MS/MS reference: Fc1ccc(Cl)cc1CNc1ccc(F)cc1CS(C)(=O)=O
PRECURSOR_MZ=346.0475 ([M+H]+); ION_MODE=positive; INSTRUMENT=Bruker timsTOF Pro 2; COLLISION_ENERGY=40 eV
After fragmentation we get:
strong (>30%): 266.0550 [C14H11ClF2N+] 143.0067
medium (5-30%): 246.0485 [C14H10ClFN+] 231.0856 230.0785 [C14H10F2N+] 211.0801 136.0565 124.0565 109.0455
weak (<5%): 214.0603 135.0486
